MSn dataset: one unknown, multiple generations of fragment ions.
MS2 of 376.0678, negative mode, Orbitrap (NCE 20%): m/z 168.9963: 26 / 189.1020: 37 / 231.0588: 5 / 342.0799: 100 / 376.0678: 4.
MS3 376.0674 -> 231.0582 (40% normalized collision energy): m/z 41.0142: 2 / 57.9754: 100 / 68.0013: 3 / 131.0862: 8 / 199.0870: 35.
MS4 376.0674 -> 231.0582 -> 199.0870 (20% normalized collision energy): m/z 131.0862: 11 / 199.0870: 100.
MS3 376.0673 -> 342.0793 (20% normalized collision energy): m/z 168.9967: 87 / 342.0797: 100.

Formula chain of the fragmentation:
C18H16ClFN3OS- -(H2S)-> C18H14ClFN3O-
- Note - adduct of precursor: [M-H]-
- Which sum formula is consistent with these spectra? C18H17ClFN3OS
- Which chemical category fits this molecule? Benzenoids > Benzene and substituted derivatives > Halobenzenes
- Connectivity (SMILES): Cc1ccc(C2CC2C(=O)NNC(=S)Nc2ccc(F)c(Cl)c2)cc1
